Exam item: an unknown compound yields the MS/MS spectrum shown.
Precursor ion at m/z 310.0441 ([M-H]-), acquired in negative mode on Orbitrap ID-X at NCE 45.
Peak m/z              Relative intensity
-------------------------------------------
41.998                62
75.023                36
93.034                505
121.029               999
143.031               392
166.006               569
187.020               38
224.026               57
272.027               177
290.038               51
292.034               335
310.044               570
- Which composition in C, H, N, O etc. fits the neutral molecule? C15H12ClF2NO2
- Molecular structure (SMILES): Cc1ccc(Cl)cc1NC(=O)c1ccc(OC(F)F)cc1
